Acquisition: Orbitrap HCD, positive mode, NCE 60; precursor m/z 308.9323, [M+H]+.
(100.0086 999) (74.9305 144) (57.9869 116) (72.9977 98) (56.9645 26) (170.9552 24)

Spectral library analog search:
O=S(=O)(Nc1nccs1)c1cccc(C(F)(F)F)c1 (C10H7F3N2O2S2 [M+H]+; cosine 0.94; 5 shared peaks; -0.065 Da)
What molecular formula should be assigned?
C9H6Cl2N2O2S2
Deduced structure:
O=S(=O)(Nc1nccs1)c1cc(Cl)ccc1Cl
